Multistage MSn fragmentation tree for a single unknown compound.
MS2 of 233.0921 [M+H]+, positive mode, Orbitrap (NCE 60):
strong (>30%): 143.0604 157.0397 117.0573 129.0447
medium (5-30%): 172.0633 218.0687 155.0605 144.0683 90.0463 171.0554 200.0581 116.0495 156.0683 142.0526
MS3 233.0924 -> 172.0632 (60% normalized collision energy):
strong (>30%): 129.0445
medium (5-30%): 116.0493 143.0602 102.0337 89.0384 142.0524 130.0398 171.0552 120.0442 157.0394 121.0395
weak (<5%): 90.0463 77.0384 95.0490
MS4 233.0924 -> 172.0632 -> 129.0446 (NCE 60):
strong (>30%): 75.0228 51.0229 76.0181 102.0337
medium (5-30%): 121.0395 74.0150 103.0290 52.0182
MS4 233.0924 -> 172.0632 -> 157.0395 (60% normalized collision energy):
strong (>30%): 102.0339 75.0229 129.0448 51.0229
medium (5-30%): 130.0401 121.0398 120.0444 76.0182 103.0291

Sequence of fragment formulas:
C12H13N2O3+ -(C2H5O2)-> C10H8N2O+ -(C2H3O)-> C8H5N2+
C12H13N2O3+ -(C2H5O2)-> C10H8N2O+ -(CH3)-> C9H5N2O+
Best-fit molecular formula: C12H12N2O3
Which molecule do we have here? 1-(2-methoxy-5-methylphenyl)-1H-pyrazole-3-carboxylic acid
Inferred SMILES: COc1ccc(C)cc1-n1ccc(C(=O)O)n1
